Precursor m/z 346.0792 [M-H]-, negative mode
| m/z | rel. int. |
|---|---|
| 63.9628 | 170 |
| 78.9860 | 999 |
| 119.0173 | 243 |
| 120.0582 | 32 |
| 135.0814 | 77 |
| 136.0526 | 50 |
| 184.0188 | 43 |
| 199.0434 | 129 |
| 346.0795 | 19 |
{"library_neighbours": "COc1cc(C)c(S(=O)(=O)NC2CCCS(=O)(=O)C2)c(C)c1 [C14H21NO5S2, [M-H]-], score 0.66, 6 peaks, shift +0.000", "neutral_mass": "347.0861", "formula": "C14H21NO5S2", "name": "N-[(1-methanesulfonylcyclopropyl)methyl]-4-methoxy-2,5-dimethylbenzene-1-sulfonamide", "smiles": "COc1cc(C)c(S(=O)(=O)NCC2(S(C)(=O)=O)CC2)cc1C", "instrument": "Bruker timsTOF Pro 2", "collision_energy": "40 eV", "ccs": "182.1"}
